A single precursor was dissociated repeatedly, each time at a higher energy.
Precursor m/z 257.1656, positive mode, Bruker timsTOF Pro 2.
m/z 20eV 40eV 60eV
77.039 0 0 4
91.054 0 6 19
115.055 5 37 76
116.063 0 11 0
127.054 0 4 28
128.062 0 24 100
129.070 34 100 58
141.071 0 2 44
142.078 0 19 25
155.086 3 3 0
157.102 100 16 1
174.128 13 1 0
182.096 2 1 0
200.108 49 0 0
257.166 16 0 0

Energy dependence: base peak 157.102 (C12H13+) at low CE -> 128.062 (C10H8+) at high CE.
{"adduct": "[M+H]+", "formula": "C16H20N2O", "smiles": "O=C(NCC1CC12CCc1ccccc12)NC1CC1", "name": "1-cyclopropyl-3-({2',3'-dihydrospiro[cyclopropane-1,1'-inden]-3-yl}methyl)urea"}
